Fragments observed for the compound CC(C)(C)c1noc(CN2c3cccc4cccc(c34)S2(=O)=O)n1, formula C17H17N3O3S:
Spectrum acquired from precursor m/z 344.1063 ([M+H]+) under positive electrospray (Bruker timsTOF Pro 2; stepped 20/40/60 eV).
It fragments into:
218.0278	100	C11H8NO2S+
127.0548	62	C10H7+
344.1068	31	C17H18N3O3S+
154.0659	29	C11H8N+
173.0297	12	C10H7NS+
220.0250	7
172.0221	6	C10H6NS+
288.0435	3	C13H10N3O3S+
Collision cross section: 174.6
